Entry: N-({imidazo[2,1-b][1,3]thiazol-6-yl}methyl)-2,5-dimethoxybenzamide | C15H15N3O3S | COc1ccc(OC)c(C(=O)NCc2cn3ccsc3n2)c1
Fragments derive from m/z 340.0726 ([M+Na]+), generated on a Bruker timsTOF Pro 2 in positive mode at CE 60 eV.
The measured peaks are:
165.0552/999
153.0350/49
151.0391/42
150.0350/70
150.0307/129
149.0462/93
135.0042/68
132.0451/65
122.0370/439
109.0652/86
107.0493/365
107.0118/39
92.0247/97
81.0692/40
79.0533/52
77.0389/289
Ion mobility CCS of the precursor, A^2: 182.5
